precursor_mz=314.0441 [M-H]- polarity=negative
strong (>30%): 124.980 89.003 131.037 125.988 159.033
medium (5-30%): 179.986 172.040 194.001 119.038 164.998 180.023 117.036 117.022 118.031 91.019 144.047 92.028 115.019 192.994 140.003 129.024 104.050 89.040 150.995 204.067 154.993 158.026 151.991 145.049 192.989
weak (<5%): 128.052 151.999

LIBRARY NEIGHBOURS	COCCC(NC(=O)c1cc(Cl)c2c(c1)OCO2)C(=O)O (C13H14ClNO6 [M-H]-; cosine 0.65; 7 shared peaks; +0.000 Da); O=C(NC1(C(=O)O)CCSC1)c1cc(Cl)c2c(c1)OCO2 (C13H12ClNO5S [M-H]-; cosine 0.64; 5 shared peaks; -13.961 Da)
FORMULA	C13H14ClNO6
PRECURSOR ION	C13H13ClNO6-
FRAGMENTS	125.988 C6H3ClO-; 124.980 C6H2ClO-; 89.003 C6HO-
RDBE	7
SMILES	COCCN(CC(=O)O)C(=O)c1cc(Cl)c2c(c1)OCO2
INSTRUMENT	Bruker timsTOF Pro 2
COLLISION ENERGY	60 eV
CCS	177.1
